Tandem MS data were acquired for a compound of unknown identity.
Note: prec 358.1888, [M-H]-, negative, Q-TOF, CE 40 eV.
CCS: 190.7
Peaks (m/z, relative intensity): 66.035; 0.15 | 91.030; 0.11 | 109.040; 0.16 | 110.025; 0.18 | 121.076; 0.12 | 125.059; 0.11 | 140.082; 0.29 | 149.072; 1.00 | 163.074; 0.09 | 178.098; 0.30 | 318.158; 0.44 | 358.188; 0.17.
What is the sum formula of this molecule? C18H25N5O3
Structure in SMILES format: Cn1nc(C2CC(O)C(CNC(=O)c3cccn3C3CC3)C2)n(C)c1=O
